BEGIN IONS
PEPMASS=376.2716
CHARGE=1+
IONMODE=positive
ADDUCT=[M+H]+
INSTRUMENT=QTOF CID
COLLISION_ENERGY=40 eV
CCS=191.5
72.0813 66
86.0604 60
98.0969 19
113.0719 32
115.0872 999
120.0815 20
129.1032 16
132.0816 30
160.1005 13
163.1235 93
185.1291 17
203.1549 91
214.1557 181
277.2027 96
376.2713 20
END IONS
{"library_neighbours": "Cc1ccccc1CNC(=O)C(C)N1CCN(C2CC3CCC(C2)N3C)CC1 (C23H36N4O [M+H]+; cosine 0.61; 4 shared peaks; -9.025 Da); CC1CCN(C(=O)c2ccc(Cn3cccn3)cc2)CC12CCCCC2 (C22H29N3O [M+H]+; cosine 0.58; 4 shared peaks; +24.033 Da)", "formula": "C20H33N5O2", "groups": "amide, primary amine, tertiary amine, aniline nitrogen, benzene ring, piperazine", "smiles": "CC(C)C(N)C(=O)NCC(=O)NCC(C)N1CCN(c2ccccc2)CC1"}
